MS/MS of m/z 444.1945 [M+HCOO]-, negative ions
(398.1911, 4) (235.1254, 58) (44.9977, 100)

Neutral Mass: 399.1958
Candidate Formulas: C13H28F2N7O3P (+0.9 ppm), C22H26FN3O3 (+1.2 ppm), C17H30ClN7S (-2.2 ppm), C12H27F2N9O2S (-3.4 ppm), C17H35ClFN3S2 (+4.5 ppm); 38 CHNOPSFCl formulas within 5 ppm
Formula: C22H26FN3O3
Fragments: 235.1254 C13H16FN2O-
Smiles: COc1cccc(CNC(=O)N2CCC(C(=O)NCc3ccc(F)cc3)CC2)c1
Instrument: Orbitrap ID-X
Collision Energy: 20% (normalized)
